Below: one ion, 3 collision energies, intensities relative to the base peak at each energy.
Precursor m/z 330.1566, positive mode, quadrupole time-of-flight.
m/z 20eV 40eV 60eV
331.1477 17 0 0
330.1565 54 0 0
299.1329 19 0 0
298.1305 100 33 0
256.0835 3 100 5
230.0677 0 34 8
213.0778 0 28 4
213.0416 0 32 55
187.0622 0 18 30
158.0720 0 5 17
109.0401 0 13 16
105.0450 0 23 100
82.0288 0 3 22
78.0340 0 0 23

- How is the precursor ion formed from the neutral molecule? [M+H]+
- Formula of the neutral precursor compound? C16H19N5O3
- Which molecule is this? 7-(2-methoxyethyl)-3-propyl-8-(pyridin-2-yl)-2,3,6,7-tetrahydro-1H-purine-2,6-dione
- Elucidated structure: CCCn1c(=O)[nH]c(=O)c2c1nc(-c1ccccn1)n2CCOC
